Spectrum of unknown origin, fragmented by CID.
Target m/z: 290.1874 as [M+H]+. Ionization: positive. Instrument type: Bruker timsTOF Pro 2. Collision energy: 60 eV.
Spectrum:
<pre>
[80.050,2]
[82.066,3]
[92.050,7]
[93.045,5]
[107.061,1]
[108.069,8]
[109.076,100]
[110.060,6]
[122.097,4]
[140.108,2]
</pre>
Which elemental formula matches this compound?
C16H23N3O2
Connectivity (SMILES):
CC(=O)N1CCC(CCC(=O)Nc2ccncc2C)CC1
